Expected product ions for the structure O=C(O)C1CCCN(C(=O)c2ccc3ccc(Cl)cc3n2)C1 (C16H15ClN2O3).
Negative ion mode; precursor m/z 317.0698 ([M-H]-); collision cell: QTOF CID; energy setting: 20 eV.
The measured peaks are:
162.0111: 34 = C9H5ClN- / 163.0162: 102 / 218.0261: 67 / 273.0806: 1000 = C15H14ClN2O- / 317.0718: 577 = C16H14ClN2O3-
CCS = 186.2
